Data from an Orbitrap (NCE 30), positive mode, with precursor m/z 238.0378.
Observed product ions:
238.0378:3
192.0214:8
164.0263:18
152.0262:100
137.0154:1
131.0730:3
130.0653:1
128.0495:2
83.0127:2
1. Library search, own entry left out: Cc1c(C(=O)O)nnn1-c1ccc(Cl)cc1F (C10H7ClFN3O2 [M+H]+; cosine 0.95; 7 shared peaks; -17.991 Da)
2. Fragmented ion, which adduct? [M+H]+
3. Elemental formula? C10H8ClN3O2
4. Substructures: carboxylic acid; benzene ring; aryl chloride
5. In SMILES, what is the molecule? Cc1c(C(=O)O)nnn1-c1ccccc1Cl
